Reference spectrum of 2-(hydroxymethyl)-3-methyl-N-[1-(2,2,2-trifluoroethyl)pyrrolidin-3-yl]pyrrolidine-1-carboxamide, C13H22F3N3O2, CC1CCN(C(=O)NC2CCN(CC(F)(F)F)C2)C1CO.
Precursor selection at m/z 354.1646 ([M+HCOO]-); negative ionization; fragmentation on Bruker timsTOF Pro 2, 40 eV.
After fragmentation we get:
70.029 (3), 96.082 (34), 112.077 (52), 114.092 (100), 133.041 (4), 134.092 (8), 134.096 (8), 190.097 (4), 220.147 (5), 258.142 (40), 288.154 (35), 308.158 (25)
